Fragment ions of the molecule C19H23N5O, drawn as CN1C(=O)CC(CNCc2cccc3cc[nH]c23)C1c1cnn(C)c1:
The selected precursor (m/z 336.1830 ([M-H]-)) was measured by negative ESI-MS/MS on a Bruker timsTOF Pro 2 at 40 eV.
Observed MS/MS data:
abundant, over 30%:
129.0591 [C9H7N-]; 130.0668 [C9H8N-]; 145.0776 [C9H9N2-]; 157.0765 [C10H9N2-]
less abundant, 5 to 30%:
82.0309 [C4H4NO-]; 116.0503 [C8H6N-]; 116.0549; 121.0778 [C7H9N2-]; 125.0708 [C6H9N2O-]; 129.0652; 143.0615 [C9H7N2-]; 336.1823 [C19H22N5O-]
Collision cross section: 178.3
